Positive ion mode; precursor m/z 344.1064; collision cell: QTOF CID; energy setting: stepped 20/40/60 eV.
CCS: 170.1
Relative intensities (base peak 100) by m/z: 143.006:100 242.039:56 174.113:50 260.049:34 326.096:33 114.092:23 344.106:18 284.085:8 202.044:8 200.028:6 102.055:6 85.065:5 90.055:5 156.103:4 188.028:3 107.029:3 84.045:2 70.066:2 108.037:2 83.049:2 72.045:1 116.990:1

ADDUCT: [M+H]+
FORMULA: C16H19ClFNO4
GROUPS: carboxylic acid; amide; benzene ring; aryl fluoride; aryl chloride
SMILES: O=C(O)CCN(C(=O)Cc1c(F)cccc1Cl)C1CCOCC1
